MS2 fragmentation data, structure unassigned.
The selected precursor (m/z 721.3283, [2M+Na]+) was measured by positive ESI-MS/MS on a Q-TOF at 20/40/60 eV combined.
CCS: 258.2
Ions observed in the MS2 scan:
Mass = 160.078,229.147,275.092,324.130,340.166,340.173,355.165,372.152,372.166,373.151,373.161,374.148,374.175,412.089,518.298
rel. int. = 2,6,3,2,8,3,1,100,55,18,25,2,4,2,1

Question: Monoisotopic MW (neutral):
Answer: 349.1685
Question: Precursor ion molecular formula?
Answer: C30H46N14NaO2S2+
Question: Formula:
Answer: C15H23N7OS
Question: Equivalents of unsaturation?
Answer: 8
Question: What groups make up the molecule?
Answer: amide; tertiary amine; piperidine
Question: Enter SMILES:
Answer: n1nc(C)sc1NC(=O)CN1CCCCC1Cn1nc(C)nc1C
